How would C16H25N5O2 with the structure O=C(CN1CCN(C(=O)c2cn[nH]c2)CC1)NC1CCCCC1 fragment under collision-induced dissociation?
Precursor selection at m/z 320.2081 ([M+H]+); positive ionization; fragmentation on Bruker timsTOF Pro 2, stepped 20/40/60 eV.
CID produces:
above 30% of base peak: [95.025 [C4H3N2O+]	99.092 [C5H11N2+]	193.109 [C9H13N4O+]	226.192 [C12H24N3O+]	320.209 [C16H26N5O2+]]
5-30%: [70.066 [C4H8N+]	138.067 [C6H8N3O+]	164.082 [C8H10N3O+]]
below 5%: [84.069 [C4H8N2+]]
